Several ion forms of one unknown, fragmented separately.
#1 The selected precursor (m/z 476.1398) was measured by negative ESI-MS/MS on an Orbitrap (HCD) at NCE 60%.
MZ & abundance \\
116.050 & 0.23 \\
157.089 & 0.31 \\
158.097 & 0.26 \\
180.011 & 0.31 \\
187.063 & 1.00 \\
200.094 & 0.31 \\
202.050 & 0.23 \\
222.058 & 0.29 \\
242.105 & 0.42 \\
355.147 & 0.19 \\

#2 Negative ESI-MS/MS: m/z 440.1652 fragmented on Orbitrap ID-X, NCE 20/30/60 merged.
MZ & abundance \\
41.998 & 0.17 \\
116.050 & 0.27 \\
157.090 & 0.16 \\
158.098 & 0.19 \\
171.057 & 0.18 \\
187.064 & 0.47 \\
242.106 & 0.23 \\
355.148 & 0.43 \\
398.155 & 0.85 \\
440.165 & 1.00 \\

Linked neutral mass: 441.1704 from 476.1398 as [M+Cl]-, 441.1725 from 440.1652 as [M-H]-
{"formula": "C23H27N3O4S", "fragments": "from the [M-H]- precursor, 398.155 C21H24N3O3S-, 355.148 C20H23N2O2S-, 242.106 C14H14N2O2-, 158.098 C11H12N-, 116.050 C8H6N-", "smiles": "c1(S(=O)(=O)Nc2c(C)cc(C)cc2C)cc(-c2c(CC)noc2NC(C)=O)ccc1C", "name": "N-(3-ETHYL-4-{4-METHYL-3-[(2,4,6-TRIMETHYLPHENYL)SULFAMOYL]PHENYL}-1,2-OXAZOL-5-YL)ACETAMIDE"}
